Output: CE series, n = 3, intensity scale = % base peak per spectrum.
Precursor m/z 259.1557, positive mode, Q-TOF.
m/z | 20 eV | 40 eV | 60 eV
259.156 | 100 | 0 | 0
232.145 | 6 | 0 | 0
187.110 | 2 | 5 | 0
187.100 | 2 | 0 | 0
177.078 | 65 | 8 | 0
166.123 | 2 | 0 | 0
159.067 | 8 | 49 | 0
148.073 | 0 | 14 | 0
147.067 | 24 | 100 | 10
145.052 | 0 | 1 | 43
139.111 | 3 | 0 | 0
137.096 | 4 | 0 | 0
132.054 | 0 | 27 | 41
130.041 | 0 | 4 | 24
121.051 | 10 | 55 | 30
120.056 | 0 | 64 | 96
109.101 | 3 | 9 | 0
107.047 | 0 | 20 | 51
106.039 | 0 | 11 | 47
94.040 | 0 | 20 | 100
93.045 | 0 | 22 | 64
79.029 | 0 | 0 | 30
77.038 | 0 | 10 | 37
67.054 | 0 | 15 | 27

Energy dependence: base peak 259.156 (C14H19N4O+) at low CE -> 94.040 (C4H4N3+) at high CE.
Give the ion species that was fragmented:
[M+H]+
Write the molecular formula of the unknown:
C14H18N4O
Structure, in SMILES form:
N#Cc1cnc(NC2CCOC3(CCCC3)C2)cn1
What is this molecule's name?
5-({6-oxaspiro[4.5]decan-9-yl}amino)pyrazine-2-carbonitrile
